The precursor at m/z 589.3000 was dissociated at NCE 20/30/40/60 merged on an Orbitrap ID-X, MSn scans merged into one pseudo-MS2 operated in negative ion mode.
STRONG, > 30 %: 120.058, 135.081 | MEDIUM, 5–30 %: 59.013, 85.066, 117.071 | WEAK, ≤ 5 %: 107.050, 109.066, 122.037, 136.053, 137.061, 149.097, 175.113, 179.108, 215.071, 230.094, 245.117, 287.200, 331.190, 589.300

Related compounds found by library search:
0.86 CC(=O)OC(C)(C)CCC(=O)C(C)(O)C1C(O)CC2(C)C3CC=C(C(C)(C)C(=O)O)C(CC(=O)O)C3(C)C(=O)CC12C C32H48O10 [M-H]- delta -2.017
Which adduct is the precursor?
[M-H]-
Molecular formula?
C32H46O10
Label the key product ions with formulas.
135.081 C9H11O-, 120.058 C8H8O-, 85.066 C5H9O-
Ontology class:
Lipids and lipid-like molecules > Prenol lipids > Triterpenoids
Any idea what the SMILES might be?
CC(=O)OC(C)(C)C=CC(=O)C(C)(O)C1C(O)CC2(C)C3CC=C(C(C)(C)C(=O)O)C(CC(=O)O)C3(C)C(=O)CC12C
